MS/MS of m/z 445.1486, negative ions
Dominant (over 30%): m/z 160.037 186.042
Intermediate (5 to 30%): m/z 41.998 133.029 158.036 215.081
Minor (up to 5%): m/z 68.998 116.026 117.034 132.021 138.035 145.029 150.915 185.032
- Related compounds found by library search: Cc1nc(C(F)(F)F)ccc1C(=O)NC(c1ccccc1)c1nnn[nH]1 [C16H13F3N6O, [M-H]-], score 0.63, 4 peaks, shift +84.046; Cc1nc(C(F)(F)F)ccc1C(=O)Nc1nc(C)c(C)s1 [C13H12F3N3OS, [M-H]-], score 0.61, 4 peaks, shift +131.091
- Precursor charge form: [M-H]-
- Molecular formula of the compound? C22H21F3N4O3
- Fragmentation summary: 41.998 CNO-
- Putative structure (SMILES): CCOc1ccc(-c2ccc(=O)n(CCNC(=O)Nc3ccc(C(F)(F)F)cc3)n2)cc1
- Which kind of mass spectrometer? Orbitrap ID-X
- Collision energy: NCE 60%
